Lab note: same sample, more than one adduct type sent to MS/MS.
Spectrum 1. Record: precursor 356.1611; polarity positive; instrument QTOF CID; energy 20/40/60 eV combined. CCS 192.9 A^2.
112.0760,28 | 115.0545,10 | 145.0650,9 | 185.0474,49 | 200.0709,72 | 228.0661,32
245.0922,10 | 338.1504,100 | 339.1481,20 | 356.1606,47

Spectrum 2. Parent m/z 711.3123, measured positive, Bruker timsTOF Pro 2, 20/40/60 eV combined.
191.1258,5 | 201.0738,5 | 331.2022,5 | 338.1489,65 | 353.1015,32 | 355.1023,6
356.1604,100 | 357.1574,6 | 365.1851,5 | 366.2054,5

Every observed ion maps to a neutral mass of 355.1538 from 356.1611 as [M+H]+; 355.1525 from 711.3123 as [2M+H]+.
- Candidate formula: C19H21N3O4
- Interpreted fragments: from the [M+H]+ precursor, 338.1504 C19H20N3O3+, 228.0661 C13H10NO3+, 200.0709 C12H10NO2+, 185.0474 C11H7NO2+, 112.0760 C6H10NO+
- Tentative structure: COc1cccc(Oc2ccc(C(=O)NC3CCC(=O)NC3C)nc2)c1
